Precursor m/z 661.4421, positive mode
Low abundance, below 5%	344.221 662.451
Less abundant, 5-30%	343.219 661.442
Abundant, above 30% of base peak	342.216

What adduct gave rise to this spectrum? [2M+Na]+
Neutral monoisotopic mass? 319.2260
Chemical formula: C18H29N3O2
Peak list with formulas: 342.216 C18H29N3NaO2+
Instrument: Bruker timsTOF Pro 2
CE: 20 eV
Collision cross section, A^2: 262.6
